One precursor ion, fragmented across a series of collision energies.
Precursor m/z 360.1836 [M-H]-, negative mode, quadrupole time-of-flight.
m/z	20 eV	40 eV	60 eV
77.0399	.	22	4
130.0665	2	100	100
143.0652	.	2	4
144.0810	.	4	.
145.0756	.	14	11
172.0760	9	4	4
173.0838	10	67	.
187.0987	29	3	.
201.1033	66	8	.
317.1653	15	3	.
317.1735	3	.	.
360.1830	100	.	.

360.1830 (C21H22N5O-) rules the low-energy spectrum, and 130.0665 (C9H8N-) rules the high-energy one.
Q: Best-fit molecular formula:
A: C21H23N5O
Q: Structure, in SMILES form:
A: Cc1ccc(Cc2nnn(CC(=O)NC(c3ccccc3)C3CC3)n2)cc1
